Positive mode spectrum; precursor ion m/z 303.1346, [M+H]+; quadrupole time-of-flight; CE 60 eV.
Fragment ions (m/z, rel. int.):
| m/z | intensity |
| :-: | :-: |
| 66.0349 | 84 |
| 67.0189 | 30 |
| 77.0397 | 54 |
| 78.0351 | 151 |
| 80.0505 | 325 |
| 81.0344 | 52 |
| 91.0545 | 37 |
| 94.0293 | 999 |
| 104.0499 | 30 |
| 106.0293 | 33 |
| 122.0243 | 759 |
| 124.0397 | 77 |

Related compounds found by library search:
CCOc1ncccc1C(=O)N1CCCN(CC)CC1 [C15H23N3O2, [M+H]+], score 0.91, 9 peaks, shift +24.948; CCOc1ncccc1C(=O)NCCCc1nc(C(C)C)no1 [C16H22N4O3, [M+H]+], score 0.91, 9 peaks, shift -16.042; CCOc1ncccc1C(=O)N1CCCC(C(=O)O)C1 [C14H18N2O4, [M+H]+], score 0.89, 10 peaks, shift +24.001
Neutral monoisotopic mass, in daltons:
302.1267
Formulas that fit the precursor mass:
C11H21F3N2O2S (-0.9 ppm), C16H18N2O4 (+2.2 ppm), C11H18F4N2O3 (+6.5 ppm), C16H18F4O (-6.8 ppm), C10H23ClN2O6 (+9.5 ppm); 40 CHNOPSFCl formulas within 10 ppm
Based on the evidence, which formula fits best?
C16H18N2O4
RDBE:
9
Structural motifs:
ester; pyridine
Translate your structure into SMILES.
CCOc1cccc(COC(=O)c2cccnc2OCC)n1
Structure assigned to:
(6-ethoxypyridin-2-yl)methyl 2-ethoxypyridine-3-carboxylate
